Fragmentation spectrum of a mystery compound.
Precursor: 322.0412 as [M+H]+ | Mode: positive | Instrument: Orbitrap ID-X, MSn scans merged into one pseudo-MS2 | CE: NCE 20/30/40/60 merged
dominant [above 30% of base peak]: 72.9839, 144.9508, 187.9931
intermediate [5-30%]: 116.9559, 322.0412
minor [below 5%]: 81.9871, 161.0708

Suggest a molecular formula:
C14H12ClN3O2S
Propose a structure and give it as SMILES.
O=C(NCCn1cc(-c2ccoc2)cn1)c1ccc(Cl)s1
